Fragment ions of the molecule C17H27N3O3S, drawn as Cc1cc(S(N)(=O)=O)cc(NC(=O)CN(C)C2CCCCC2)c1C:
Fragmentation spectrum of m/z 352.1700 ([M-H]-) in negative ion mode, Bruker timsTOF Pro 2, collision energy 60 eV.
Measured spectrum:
[63.962,9] | [78.974,39] | [79.981,100] | [119.074,83] | [135.093,31] | [146.060,10] | [158.059,10] | [183.036,42] | [198.048,29] | [199.054,31] | [210.025,10] | [239.048,22]
